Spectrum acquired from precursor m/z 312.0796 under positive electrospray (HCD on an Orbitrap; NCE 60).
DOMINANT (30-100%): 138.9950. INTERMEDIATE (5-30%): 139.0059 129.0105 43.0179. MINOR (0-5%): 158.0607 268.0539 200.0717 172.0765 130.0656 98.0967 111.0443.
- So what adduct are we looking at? [M+H]+
- Enter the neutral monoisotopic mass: 311.0713
- Formulas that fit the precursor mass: C15H15ClFNO3 (-0.4 ppm), C10H12F3N3O5 (-1.9 ppm), C18H14ClNO2 (+3.3 ppm), C9H13N9S2 (-3.9 ppm); 31 CHNOPSFCl formulas within 5 ppm
- Elemental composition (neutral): C18H14ClNO2
- Assign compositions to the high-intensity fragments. 138.9950 C7H4ClO+, 43.0179 C2H3O+
- Compute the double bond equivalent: 12
- What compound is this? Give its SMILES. CC(=O)c1c(C)c(C(=O)c2ccc(Cl)cc2)n2ccccc12
- Annotated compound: 1-[3-(4-chlorobenzoyl)-2-methyl-1-indolizinyl]ethanone
